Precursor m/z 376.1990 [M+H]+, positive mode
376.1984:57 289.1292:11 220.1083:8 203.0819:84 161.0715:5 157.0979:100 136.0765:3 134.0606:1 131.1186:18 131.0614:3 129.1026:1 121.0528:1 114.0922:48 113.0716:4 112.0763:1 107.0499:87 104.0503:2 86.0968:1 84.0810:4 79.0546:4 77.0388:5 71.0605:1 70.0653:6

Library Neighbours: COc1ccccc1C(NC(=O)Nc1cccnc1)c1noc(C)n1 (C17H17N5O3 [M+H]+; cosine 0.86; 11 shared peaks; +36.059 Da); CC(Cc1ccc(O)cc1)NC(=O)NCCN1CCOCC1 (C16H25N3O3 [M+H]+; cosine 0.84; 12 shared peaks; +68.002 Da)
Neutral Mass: 375.1907
Formula: C18H25N5O4
Fragments: 289.1292 C14H17N4O3+, 220.1083 C11H14N3O2+, 203.0819 C11H11N2O2+, 157.0979 C7H13N2O2+, 131.1186 C6H15N2O+, 114.0922 C6H12NO+, 107.0499 C7H7O+, 70.0653 C4H8N+
Diagnostic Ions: 77.0388 = phenyl
Groups: methoxy; tertiary amine; urea; benzene ring; morpholine
Smiles: COc1ccccc1C(NC(=O)NCCN1CCOCC1)c1noc(C)n1
Name: 3-[(2-methoxyphenyl)(5-methyl-1,2,4-oxadiazol-3-yl)methyl]-1-[2-(morpholin-4-yl)ethyl]urea
Instrument: Bruker timsTOF Pro 2
Collision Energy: stepped 20/40/60 eV
Ccs: 190.6
